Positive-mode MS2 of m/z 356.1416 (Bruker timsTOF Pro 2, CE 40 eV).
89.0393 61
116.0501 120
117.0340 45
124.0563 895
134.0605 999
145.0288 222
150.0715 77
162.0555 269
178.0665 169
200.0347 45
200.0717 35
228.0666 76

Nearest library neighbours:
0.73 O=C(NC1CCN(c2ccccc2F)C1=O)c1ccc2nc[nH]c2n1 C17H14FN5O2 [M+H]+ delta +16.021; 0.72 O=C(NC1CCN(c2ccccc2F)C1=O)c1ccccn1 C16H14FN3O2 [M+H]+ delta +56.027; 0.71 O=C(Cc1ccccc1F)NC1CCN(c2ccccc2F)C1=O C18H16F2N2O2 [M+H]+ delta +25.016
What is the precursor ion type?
[M+H]+
Predicted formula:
C19H18FN3O3
Tentative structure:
NC(=O)c1ccccc1CC(=O)NC1CCN(c2ccccc2F)C1=O
